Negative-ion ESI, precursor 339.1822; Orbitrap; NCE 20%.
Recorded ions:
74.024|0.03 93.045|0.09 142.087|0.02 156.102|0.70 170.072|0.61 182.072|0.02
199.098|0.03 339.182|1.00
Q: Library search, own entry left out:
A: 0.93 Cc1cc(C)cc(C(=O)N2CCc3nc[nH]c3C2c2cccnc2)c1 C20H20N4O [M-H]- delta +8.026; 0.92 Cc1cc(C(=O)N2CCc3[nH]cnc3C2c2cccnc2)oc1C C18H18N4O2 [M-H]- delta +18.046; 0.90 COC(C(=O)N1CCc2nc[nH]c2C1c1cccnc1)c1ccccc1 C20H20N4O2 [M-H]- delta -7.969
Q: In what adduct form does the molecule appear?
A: [M-H]-
Q: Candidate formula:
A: C19H24N4O2
Q: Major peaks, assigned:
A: 199.098 C11H11N4-, 170.072 C10H8N3-, 156.102 C8H14NO2-, 93.045 C5H5N2-, 74.024 C2H4NO2-
Q: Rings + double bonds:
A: 10
Q: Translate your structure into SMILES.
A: O=C(COC1CCCCC1)N1CCc2[nH]cnc2C1c1cccnc1
